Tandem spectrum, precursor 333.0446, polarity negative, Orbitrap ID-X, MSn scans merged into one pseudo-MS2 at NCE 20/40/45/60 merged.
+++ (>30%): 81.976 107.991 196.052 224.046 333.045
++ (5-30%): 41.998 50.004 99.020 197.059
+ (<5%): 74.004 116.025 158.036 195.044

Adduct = [M-H]-
Formula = C17H10N4O2S
Precursor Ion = C17H9N4O2S-
Groups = amide; nitrile; benzene ring; furan; thiophene; imidazole
Smiles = c12cc(NC(=O)c3sccc3C#N)ccc1nc(-c1ccco1)[nH]2
